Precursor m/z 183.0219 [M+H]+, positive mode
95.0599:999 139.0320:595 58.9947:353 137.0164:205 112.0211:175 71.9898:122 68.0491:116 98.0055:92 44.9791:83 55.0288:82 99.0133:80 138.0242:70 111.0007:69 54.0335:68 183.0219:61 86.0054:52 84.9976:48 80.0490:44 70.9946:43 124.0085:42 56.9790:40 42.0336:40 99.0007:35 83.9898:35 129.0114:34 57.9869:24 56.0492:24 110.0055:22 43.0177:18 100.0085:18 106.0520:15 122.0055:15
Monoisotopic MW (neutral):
182.0150
Which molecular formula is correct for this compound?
C7H6N2O2S
For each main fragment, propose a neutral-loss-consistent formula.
139.0320 C6H7N2S+; 138.0242 C6H6N2S+; 137.0164 C6H5N2S+; 124.0085 C5H4N2S+
Rings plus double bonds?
6
Class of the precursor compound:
Organoheterocyclic compounds / Imidazothiazoles
Connectivity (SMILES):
Cc1nc2sccn2c1C(=O)O
Which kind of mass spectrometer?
Orbitrap ID-X
Which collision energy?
60% (normalized)
